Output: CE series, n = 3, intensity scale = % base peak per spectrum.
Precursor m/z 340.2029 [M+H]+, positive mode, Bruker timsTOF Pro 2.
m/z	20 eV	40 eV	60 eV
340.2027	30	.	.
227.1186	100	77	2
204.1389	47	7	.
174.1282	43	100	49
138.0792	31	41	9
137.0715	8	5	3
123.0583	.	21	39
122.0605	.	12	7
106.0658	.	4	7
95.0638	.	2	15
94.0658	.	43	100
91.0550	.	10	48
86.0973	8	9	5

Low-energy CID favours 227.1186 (C14H15N2O+), whereas high-energy CID favours 94.0658 (C6H8N+).
Fragments	227.1186 C14H15N2O+, 204.1389 C13H18NO+, 174.1282 C12H16N+, 138.0792 C7H10N2O+, 122.0605 C7H8NO+, 94.0658 C6H8N+, 91.0550 C7H7+
Formula	C20H25N3O2
Smiles	c1cn(C)c(=O)cc1CNC(C(=O)N1CCCCC1)c1ccccc1
